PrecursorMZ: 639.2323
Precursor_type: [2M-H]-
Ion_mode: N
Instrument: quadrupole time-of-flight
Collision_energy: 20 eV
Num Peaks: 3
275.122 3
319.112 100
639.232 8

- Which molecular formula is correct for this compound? C16H20N2O3S
- Which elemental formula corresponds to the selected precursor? C32H39N4O6S2-
- What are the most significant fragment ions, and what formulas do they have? 275.122 C15H19N2OS-
- In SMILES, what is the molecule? O=C(O)c1csc(CNC(=O)C23CC4CC(CC(C4)C2)C3)n1
- Compound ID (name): 2-{[(adamantan-1-yl)formamido]methyl}-1,3-thiazole-4-carboxylic acid
